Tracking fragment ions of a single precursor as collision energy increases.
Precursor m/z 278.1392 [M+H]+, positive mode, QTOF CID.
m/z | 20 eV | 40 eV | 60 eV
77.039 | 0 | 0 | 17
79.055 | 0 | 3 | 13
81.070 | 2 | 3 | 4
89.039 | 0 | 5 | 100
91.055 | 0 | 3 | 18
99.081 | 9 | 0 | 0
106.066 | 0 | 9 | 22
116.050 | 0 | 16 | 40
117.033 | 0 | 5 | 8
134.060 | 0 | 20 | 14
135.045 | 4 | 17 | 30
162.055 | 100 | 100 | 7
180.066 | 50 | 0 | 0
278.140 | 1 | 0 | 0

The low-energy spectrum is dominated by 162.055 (C9H8NO2+), the high-energy spectrum by 89.039 (C7H5+).
Fragments	180.066 C9H10NO3+; 162.055 C9H8NO2+; 135.045 C8H7O2+; 134.060 C8H8NO+; 116.050 C8H6N+; 106.066 C7H8N+; 91.055 C7H7+; 89.039 C7H5+
Formula	C15H19NO4
Name	3-{[(4-methyloxan-4-yl)carbamoyl]methyl}benzoic acid
Smiles	c1(C(=O)O)cccc(CC(=O)NC2(C)CCOCC2)c1
